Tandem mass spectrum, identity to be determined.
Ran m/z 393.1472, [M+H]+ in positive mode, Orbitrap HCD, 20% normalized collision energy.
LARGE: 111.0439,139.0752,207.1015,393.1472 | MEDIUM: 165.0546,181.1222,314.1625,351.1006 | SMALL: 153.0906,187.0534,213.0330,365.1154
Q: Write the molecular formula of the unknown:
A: C19H24N2O5S
Q: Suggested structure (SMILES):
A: CCCOc1ccc(C(=O)Nc2cccc(NS(C)(=O)=O)c2)cc1OCC
